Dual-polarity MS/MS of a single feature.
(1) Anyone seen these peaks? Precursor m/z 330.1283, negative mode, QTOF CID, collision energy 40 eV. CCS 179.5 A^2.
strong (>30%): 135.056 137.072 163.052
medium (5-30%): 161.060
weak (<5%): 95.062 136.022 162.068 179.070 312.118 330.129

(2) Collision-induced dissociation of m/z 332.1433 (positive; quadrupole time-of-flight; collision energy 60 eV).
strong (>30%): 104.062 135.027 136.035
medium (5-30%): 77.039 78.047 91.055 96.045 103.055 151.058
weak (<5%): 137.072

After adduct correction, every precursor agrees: 331.1356 from 330.1283 as [M-H]-, 331.1360 from 332.1433 as [M+H]+.
Which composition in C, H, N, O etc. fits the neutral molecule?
C17H21N3O2S
MS2 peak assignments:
from the [M+H]+ precursor, 151.058 C9H11S+; 136.035 C8H8S+; 135.027 C8H7S+; 104.062 C8H8+; 103.055 C8H7+
What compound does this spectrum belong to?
2-(2,4-dimethyl-6-oxo-1,6-dihydropyrimidin-5-yl)-N-{1-[4-(methylsulfanyl)phenyl]ethyl}acetamide
Resolved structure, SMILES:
CSc1ccc(C(C)NC(=O)Cc2c(C)nc(C)[nH]c2=O)cc1
